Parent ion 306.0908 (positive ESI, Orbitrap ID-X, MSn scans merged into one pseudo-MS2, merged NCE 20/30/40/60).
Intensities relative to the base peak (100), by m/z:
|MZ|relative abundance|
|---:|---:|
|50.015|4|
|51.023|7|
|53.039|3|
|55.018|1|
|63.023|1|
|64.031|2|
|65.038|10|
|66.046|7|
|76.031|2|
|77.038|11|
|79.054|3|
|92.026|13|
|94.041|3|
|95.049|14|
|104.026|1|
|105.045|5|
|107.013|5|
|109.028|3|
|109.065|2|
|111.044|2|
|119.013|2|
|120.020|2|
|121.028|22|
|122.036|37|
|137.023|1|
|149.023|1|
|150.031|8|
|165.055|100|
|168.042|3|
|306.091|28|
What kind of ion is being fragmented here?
[M+H]+
Exact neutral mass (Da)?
305.0834
Candidate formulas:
C14H15N3O3S (+0.4 ppm), C14H12F5NO (-1.3 ppm), C12H17FNO5P (+2.2 ppm), C9H18F3N3OS2 (-2.7 ppm), C14H13ClFN5 (-2.7 ppm); 28 CHNOPSFCl formulas within 5 ppm
Which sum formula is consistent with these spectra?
C14H15N3O3S
Identify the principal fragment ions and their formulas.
165.055 C9H9O3+; 122.036 C7H6O2+; 121.028 C7H5O2+
Q: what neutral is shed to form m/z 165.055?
C5H7N3S
Report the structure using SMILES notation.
COc1cccc(C(=O)Nc2nnc(C3CC3)s2)c1OC
